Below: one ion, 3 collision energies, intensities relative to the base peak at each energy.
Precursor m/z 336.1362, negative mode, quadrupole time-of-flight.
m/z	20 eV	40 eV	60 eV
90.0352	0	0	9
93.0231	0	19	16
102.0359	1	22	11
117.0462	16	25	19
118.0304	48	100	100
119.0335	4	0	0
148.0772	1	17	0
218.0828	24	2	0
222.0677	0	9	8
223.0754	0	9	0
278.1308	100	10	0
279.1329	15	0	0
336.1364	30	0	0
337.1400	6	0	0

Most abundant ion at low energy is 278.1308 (C17H16N3O-); at high energy it is 118.0304 (C7H4NO-).
Selected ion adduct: [M-H]-. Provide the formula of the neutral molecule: C19H19N3O3. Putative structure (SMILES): N#Cc1ccc(OCC(=O)NCc2ccnc(OCC3CC3)c2)cc1.
